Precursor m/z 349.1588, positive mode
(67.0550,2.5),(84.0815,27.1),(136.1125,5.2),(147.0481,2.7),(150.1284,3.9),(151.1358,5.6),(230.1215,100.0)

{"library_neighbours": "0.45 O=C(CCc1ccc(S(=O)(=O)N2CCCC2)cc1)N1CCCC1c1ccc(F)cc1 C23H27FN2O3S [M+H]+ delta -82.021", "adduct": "[M+H]+", "formula": "C18H24N2O3S", "diagnostic_ions": "84.0815 = tetrahydropyridinium (piperidine type)", "rdbe": "8", "smiles": "CS(=O)(=O)CC1(CN2CCCCC2c2nc3ccccc3o2)CC1", "instrument": "Bruker timsTOF Pro 2", "collision_energy": "40 eV", "ccs": "178.8"}
